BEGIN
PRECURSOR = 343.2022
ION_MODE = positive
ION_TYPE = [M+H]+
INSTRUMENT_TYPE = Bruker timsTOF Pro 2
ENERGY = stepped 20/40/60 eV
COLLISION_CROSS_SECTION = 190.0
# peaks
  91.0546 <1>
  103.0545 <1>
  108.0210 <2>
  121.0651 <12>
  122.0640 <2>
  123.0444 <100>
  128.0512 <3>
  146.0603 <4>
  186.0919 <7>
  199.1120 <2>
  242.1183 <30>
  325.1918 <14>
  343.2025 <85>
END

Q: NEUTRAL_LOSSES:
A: H2O (water) to 325.1918
Q: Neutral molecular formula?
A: C20H26N2O3
Q: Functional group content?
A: amide; alcohol; tertiary amine; benzene ring; piperidine; furan
Q: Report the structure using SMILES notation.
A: CCc1ccc(C(=O)Nc2ccc(CCN3CCC(O)CC3)cc2)o1
